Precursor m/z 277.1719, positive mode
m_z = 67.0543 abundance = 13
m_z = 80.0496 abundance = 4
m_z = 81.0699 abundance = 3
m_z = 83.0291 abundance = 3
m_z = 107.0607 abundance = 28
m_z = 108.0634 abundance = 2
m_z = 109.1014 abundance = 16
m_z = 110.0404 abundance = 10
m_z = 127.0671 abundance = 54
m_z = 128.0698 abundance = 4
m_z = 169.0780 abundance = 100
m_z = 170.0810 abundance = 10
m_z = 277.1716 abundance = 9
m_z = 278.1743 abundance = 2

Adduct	[M+H]+
Neutral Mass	276.1638
Candidate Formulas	C13H22F2N2O2 (-1.1 ppm), C16H21FN2O (+3.0 ppm), C15H26ClFO (-3.6 ppm), C16H24N2S (-5.1 ppm), C9H18F2N8 (+8.6 ppm); 13 CHNOPSFCl formulas within 10 ppm
Formula	C16H21FN2O
Fragments	169.0780 C8H10FN2O+; 127.0671 C6H8FN2+; 109.1014 C8H13+; 107.0607 C6H7N2+; 67.0543 C5H7+
Groups	amide, aniline nitrogen, benzene ring, aryl fluoride
Smiles	CC(=O)Nc1cc(NC2CCC3CCCC32)ccc1F
Instrument	Bruker timsTOF Pro 2
Collision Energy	20/40/60 eV combined
Ccs	167.9
